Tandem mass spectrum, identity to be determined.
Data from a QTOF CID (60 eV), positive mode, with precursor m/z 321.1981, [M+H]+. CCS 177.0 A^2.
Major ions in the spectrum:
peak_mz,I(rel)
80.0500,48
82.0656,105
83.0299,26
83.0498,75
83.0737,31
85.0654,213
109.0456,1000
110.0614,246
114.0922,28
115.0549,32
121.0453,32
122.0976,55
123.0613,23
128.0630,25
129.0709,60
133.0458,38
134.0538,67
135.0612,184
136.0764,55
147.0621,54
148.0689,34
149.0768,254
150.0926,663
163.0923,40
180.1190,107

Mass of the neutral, [M+H]+ basis: 321.1981 - 1.0073 = 320.1908 Da
10 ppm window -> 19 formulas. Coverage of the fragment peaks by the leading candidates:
C18H25FN2O2 +2.6 ppm, 100%
C21H24N2O +6.1 ppm, 47%
C11H22F2N8O +7.4 ppm, 82%
Final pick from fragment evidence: C18H25FN2O2, at +2.6 ppm, RDBE 7.
Sub-formulas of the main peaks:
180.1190 C11H15FN+, loss of C7H11NO2
149.0768 C10H10F+, loss of C8H16N2O2
147.0621 C10H8F+, loss of C8H18N2O2
135.0612 C9H8F+, loss of C9H18N2O2
134.0538 C9H7F+, loss of C9H19N2O2
109.0456 C7H6F+, loss of C11H20N2O2; fluorobenzyl
85.0654 C5H9O+, loss of C13H17FN2O
83.0498 C5H7O+, loss of C13H19FN2O
82.0656 C5H8N+, loss of C13H18FNO2
What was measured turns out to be COC1(C(=O)N2CCC(Cc3ccc(F)cc3)C2)CCNCC1, i.e. C18H25FN2O2.
